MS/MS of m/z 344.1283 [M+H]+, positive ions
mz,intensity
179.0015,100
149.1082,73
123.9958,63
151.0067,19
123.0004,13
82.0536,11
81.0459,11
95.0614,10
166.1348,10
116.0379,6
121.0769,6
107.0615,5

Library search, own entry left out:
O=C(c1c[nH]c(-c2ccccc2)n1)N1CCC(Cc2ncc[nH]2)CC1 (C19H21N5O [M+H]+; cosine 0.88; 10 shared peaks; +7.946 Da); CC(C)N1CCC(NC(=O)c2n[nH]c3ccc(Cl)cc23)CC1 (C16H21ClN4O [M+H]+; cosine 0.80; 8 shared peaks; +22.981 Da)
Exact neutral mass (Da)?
343.1200
What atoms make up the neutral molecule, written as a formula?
C17H18ClN5O
Main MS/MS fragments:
179.0015 C8H4ClN2O+; 151.0067 C7H4ClN2+; 149.1082 C9H13N2+
Report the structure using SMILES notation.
O=C(c1n[nH]c2ccc(Cl)cc12)N1CCC(Cc2ncc[nH]2)CC1
What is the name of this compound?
5-chloro-3-{4-[(1H-imidazol-2-yl)methyl]piperidine-1-carbonyl}-1H-indazole
MS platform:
Bruker timsTOF Pro 2
Energy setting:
60 eV
CCS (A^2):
181.2
